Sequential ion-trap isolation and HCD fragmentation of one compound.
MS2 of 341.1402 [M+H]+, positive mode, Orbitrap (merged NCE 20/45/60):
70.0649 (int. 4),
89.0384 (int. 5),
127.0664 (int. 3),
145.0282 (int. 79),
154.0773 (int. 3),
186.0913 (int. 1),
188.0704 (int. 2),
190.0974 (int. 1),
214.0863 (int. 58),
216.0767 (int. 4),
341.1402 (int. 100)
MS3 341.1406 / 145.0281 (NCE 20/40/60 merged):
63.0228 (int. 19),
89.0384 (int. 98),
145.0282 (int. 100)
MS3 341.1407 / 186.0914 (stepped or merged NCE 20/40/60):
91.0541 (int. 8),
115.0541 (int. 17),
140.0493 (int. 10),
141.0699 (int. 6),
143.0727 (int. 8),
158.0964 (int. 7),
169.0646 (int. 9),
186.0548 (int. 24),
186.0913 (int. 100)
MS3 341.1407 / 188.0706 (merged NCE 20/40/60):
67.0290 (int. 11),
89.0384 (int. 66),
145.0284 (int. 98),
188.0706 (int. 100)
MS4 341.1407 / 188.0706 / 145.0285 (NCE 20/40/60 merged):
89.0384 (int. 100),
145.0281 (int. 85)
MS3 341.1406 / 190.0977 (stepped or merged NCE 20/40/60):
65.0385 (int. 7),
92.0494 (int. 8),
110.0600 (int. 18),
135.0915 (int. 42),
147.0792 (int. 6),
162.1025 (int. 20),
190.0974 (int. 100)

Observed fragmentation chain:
C18H18FN4O2+, minus C9H13FN4 gives C9H5O2+
C18H18FN4O2+, minus C6H6FN3O gives C12H12NO+
C18H18FN4O2+, minus C7H8FN3 gives C11H10NO2+, minus C2H5N gives C9H5O2+
C18H18FN4O2+, minus C8H6FNO gives C10H12N3O+
1. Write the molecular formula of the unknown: C18H17FN4O2
2. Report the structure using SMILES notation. Cc1ncnc(N2CCN(C(=O)c3cc4ccccc4o3)CC2)c1F
